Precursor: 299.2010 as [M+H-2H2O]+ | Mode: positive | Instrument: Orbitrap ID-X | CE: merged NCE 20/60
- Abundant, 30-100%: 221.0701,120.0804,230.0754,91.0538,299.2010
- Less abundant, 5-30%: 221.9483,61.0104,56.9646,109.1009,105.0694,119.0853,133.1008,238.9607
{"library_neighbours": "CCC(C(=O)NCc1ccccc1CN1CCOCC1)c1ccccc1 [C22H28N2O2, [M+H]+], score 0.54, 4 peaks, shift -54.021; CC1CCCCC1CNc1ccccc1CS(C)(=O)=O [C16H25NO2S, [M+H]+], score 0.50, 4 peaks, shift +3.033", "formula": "C20H30O4", "precursor_ion": "C20H27O2+", "fragments": "109.1009 C8H13+; 105.0694 C8H9+; 91.0538 C7H7+", "smiles": "CC1=C(CCC2=CCOC2=O)C2(C)CCC(O)C(C)(CO)C2CC1", "name": "Deoxyandrographolide"}
